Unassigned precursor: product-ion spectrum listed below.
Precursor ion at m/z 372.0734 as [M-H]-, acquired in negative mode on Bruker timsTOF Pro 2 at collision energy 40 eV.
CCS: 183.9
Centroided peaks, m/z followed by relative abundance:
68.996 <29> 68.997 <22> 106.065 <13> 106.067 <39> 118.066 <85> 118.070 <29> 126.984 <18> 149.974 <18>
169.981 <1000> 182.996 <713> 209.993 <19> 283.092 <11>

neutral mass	373.0805
formula	C16H15ClF3N3O2
rdbe	9
smiles	O=C(c1cnc(OCC(F)(F)F)c(Cl)c1)N1CCCC1c1ccc[nH]1
